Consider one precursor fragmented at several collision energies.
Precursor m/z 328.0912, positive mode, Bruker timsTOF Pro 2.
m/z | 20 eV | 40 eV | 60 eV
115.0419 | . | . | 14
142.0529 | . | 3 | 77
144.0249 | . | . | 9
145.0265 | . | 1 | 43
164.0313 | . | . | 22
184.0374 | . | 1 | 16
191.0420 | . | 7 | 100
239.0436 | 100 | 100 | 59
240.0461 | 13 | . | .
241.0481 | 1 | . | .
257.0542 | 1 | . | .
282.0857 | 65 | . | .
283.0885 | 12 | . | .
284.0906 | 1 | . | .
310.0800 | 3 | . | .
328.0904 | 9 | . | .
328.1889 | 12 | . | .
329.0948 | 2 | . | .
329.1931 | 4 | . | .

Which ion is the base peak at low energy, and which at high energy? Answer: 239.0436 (C11H6F3N2O+) and 191.0420 (C10H5F2N2+), respectively.
What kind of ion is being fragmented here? [M+H]+
Which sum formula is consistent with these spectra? C14H12F3N3O3
Output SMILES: CC(NC(=O)c1ccn(-c2cccc(C(F)(F)F)c2)n1)C(=O)O
